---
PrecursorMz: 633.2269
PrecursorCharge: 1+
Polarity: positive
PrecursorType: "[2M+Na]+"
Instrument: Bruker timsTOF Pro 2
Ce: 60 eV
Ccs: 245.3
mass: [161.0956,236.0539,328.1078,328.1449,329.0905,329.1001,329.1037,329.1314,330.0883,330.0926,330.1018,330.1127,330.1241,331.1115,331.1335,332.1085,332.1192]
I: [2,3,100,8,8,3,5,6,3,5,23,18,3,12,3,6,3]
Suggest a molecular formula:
C17H20ClNO2
What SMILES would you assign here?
C1(C(=O)NC(c2ccc(Cl)cc2)C2CC2)CC2CCC1O2
